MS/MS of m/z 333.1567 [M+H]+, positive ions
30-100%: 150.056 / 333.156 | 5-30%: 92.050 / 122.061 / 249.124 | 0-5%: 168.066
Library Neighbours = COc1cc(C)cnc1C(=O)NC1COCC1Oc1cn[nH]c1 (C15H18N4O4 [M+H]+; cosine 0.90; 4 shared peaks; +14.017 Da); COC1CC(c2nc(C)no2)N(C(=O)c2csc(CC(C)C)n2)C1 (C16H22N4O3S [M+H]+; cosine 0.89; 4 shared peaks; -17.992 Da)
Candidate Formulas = C17H16N8 (-1.1 ppm), C8H22ClFN8O3 (+2.1 ppm), C16H20N4O4 (+2.9 ppm), C11H26FN2O6P (-5.5 ppm); 47 CHNOPSFCl formulas within 10 ppm
Formula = C16H20N4O4
Fragments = 249.124 C13H17N2O3+, 150.056 C8H8NO2+, 122.061 C7H8NO+, 92.050 C6H6N+
Smiles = COc1cc(C)cnc1C(=O)N1CC(OC)CC1c1nc(C)no1
Instrument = Bruker timsTOF Pro 2
Collision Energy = 20 eV
Ccs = 173.5
